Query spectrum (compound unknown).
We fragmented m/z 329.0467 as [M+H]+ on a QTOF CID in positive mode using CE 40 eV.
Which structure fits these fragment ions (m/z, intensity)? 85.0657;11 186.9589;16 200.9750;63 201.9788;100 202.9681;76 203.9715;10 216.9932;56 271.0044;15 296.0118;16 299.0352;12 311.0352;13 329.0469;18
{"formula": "C14H14Cl2N2O3", "smiles": "COc1c(Cl)cc(-c2nnc(C3CCCOC3)o2)cc1Cl"}
